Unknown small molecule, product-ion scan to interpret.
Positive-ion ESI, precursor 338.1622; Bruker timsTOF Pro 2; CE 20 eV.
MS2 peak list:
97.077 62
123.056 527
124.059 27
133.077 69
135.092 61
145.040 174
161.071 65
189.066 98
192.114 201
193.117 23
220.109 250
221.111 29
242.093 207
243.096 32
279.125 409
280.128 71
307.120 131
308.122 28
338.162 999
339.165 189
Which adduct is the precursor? [M+H]+
Which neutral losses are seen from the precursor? CH5N (methylamine) to 307.120
What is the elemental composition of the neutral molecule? C18H19N5O2
Which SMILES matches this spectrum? c1ccc(-c2noc(C3CC(=O)N(C)C3c3cnn(C)c3C)n2)cc1
